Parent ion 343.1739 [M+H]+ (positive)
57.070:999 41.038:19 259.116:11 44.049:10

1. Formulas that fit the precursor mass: C16H21F3N4O (-0.4 ppm), C15H32Cl2N2S (+0.9 ppm), C17H26O7 (-3.6 ppm); 25 CHNOPSFCl formulas within 5 ppm
2. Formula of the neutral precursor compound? C16H21F3N4O
3. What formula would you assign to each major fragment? 57.070 C4H9+
4. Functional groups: amide, pyrrolidine, pyrimidine, trifluoromethyl
5. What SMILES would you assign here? CC(C)(C)C(=O)N1CC2CN(c3nccc(C(F)(F)F)n3)CC2C1
6. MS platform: Orbitrap ID-X
7. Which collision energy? 60% (normalized)
